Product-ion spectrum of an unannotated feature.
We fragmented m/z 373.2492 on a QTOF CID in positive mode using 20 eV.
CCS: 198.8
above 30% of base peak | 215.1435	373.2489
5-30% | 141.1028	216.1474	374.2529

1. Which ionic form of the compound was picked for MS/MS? [M+H]+
2. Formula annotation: C22H32N2O3
3. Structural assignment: CC(=O)NCC1CN(C(=O)c2ccc3c(c2)C(C)(C)CCC3(C)C)CCO1
